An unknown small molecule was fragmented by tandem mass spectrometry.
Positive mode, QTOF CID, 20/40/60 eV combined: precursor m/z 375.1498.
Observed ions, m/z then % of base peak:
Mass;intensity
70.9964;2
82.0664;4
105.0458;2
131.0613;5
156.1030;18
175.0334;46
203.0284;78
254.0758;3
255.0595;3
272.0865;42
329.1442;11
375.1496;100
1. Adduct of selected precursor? [M+H]+
2. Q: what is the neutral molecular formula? C18H22N4O3S
3. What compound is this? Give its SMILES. CCN(CC(=O)O)C1CC(NC(=O)Cc2csc(-c3cccnc3)n2)C1
4. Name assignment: 2-[ethyl(3-{2-[2-(pyridin-3-yl)-1,3-thiazol-4-yl]acetamido}cyclobutyl)amino]acetic acid
